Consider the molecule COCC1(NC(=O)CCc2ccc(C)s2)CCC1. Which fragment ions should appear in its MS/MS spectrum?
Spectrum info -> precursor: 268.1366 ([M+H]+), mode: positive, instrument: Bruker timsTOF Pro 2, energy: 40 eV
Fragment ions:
**large (over 30%)** 111.027 [C6H7S+]
**medium (5 to 30%)** 84.082 [C5H10N+] 67.055 [C5H7+] 99.081 [C6H11O+]
**small (up to 5%)** 77.039 116.108 [C6H14NO+]
